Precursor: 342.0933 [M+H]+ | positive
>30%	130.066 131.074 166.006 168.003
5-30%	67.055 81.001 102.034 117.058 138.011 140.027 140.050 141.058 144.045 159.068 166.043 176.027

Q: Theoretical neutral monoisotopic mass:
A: 341.0852
Q: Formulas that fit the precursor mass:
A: C16H20ClNO3S (+2.3 ppm), C15H20NO4PS (+2.8 ppm), C11H14F3N3O6 (+7.5 ppm); 84 CHNOPSFCl formulas within 10 ppm
Q: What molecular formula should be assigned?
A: C16H20ClNO3S
Q: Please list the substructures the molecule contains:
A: amide; sulfone; benzene ring; aryl chloride
Q: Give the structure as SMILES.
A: S(C)(=O)(=O)CC1(CC(=O)N2CCCc3cccc(Cl)c32)CC1
Q: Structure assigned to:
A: 1-(8-chloro-1,2,3,4-tetrahydroquinolin-1-yl)-2-[1-(methanesulfonylmethyl)cyclopropyl]ethan-1-one
Q: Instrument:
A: Bruker timsTOF Pro 2
Q: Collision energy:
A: 60 eV
Q: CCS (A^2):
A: 171.4
